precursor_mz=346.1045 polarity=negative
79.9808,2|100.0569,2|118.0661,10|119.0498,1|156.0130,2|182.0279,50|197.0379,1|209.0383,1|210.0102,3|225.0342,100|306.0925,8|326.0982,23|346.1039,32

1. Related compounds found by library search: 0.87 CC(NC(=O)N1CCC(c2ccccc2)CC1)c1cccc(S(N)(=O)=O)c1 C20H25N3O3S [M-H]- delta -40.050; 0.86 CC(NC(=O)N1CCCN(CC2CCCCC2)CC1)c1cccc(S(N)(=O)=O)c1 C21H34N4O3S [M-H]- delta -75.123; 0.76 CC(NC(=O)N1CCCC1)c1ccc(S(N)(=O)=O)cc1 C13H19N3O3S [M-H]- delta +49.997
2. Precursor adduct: [M-H]-
3. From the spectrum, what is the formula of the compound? C14H19F2N3O3S
4. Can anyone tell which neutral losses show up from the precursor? FH (hydrogen fluoride) to 326.0982
5. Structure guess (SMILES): CC(NC(=O)N1CCCC1C(F)F)c1cccc(S(N)(=O)=O)c1
6. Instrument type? Bruker timsTOF Pro 2
7. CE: 20/40/60 eV combined
8. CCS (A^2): 185.5
